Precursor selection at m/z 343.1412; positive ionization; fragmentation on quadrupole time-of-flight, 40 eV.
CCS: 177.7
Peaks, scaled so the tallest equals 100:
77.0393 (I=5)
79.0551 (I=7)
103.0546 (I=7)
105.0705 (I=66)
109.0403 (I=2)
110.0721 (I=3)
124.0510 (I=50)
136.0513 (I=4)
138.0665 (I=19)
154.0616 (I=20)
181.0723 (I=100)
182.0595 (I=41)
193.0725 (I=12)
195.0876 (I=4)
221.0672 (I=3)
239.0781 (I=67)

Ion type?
[M+H]+
Molecular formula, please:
C17H18N4O4
What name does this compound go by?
2-phenylethyl 2-(1,3-dimethyl-2,6-dioxo-2,3,6,7-tetrahydro-1H-purin-7-yl)acetate
Best-matching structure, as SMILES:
Cn1c(=O)c2c(ncn2CC(=O)OCCc2ccccc2)n(C)c1=O
